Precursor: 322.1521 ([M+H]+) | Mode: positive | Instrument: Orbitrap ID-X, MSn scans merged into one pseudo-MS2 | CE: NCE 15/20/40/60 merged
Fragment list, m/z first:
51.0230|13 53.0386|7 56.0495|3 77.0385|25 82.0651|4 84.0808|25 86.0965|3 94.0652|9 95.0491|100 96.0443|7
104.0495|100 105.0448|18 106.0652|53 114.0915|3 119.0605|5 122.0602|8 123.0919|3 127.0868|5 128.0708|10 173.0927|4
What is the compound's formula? C14H19N5O4
What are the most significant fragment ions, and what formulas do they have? 106.0652 C7H8N+, 104.0495 C7H6N+, 95.0491 C6H7O+
Structural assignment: [N-]=[N+]=Nc1ccccc1COC(=O)NCCCCC(N)C(=O)O
